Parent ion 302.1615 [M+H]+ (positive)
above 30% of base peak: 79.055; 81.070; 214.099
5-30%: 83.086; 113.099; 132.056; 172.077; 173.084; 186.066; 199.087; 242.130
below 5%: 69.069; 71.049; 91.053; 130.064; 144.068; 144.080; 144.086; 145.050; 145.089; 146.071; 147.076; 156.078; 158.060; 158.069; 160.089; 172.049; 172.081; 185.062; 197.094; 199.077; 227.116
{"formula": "C15H19N5O2", "smiles": "COCCC1(C(=O)Nc2ccc(-c3nnn[nH]3)cc2)CCC1", "instrument": "Bruker timsTOF Pro 2", "collision_energy": "40 eV", "ccs": "178.1"}
